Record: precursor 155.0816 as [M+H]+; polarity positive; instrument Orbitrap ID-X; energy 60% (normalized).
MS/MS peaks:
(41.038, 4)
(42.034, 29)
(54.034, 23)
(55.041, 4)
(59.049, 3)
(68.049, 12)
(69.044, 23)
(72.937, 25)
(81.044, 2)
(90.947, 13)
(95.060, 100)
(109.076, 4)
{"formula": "C7H10N2O2", "rdbe": "4", "smiles": "Cn1cc(CCC(=O)O)cn1"}
